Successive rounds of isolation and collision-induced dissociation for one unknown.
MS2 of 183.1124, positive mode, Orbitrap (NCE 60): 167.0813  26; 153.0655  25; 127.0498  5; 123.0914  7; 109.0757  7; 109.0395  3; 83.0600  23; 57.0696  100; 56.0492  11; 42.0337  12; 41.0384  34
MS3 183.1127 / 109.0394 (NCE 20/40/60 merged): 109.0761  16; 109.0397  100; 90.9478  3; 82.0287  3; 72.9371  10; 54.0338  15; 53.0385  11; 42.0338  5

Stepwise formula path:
C9H15N2O2+, minus C4H10O gives C5H5N2O+
adduct: [M+H]+
formula: C9H14N2O2
smiles: Cn1nc(C(C)(C)C)cc1C(=O)O
